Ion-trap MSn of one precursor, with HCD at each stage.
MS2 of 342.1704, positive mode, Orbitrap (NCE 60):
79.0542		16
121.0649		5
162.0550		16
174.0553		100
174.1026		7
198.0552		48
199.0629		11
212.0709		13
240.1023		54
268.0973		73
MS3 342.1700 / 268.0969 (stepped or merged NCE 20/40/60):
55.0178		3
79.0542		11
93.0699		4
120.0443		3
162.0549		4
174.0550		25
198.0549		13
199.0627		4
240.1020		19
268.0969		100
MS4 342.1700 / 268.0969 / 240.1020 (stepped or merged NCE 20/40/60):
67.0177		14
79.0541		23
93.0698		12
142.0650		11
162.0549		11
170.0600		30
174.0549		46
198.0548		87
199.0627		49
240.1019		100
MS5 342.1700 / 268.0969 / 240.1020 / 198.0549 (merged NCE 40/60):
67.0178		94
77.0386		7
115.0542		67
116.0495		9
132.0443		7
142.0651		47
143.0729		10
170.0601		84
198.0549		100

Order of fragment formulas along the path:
C20H24NO4+, minus C4H10O gives C16H14NO3+, minus CO gives C15H14NO2+, minus C3H6 gives C12H8NO2+
{"adduct": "[M+H]+", "formula": "C20H23NO4", "smiles": "CC(C)COC(=O)c1ccccc1N1C(=O)C2C3CCC(C3)C2C1=O"}
